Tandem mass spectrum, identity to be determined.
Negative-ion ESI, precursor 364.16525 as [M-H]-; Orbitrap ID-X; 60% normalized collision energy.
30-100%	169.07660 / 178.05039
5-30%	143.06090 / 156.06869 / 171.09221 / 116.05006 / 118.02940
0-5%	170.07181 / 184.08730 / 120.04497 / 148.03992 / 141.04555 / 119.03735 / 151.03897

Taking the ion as [M-H]-, the neutral mass is 364.16525 + 1.0073 = 365.1725 Da.
With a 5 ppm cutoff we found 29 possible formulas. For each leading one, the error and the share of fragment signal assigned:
C14H20FN9O2 +0.3 ppm, 82%
C15H24N7O2P -1.0 ppm, 82%
C19H25F2N3S -3.3 ppm, 93%
C21H23N3O3 -3.9 ppm, 99%
Anyone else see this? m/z 148.03992 fits C8H6NO2- from C21H23N3O3 but nothing from C19H25F2N3S.
On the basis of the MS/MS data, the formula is C21H23N3O3 (-3.9 ppm; 12 rings and double bonds).
Assigned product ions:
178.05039 C9H8NO3-, loss of C12H14N2
171.09221 C11H11N2-, loss of C10H11NO3
169.07660 C11H9N2-, loss of C10H13NO3
156.06869 C10H8N2-, loss of C11H14NO3
143.06090 C9H7N2-, loss of C12H15NO3
Cleavage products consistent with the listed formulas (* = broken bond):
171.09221 *C(C)c1ncc(-c2ccccc2)[nH]1
169.07660 *C(C)c1ncc(-c2ccccc2)[nH]1
156.06869 *C(*)c1ncc(-c2ccccc2)[nH]1
143.06090 *c1ncc(-c2ccccc2)[nH]1
The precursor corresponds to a C21H23N3O3 species with structure c1(-c2cnc(C(C)NCc3ccc(OC)c(C(=O)OC)c3)[nH]2)ccccc1.
